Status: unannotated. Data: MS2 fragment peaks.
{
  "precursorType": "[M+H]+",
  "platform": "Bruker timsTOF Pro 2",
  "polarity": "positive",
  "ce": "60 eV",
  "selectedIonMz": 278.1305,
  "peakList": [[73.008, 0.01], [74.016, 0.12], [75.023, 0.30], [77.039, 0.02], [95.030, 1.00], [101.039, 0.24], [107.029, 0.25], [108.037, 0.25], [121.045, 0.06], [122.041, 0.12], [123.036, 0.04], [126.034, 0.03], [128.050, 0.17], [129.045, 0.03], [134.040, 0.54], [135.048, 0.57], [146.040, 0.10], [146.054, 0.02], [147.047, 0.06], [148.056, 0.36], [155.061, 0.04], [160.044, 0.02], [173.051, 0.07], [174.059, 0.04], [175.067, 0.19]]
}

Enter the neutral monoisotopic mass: 277.1227. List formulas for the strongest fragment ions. 175.067 C10H8FN2+, 95.030 C6H4F+, 75.023 C6H3+. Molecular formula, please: C14H16FN3O2. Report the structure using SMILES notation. O=C(O)CCN(C)Cc1ccn(-c2cccc(F)c2)n1.
